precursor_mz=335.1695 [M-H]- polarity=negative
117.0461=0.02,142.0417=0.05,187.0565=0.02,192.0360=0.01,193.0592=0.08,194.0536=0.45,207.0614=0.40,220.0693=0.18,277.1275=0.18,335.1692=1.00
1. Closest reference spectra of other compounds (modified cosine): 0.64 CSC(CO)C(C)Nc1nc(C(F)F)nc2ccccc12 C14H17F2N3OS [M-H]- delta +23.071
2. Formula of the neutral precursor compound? C17H22F2N4O
3. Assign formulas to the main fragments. 277.1275 C14H15F2N4-; 220.0693 C11H8F2N3-; 194.0536 C9H6F2N3-; 193.0592 C10H7F2N2-
4. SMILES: CC1(C)CN(CCNc2nc(C(F)F)nc3ccccc23)CCO1
5. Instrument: Bruker timsTOF Pro 2
6. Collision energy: 40 eV
7. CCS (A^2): 181.7
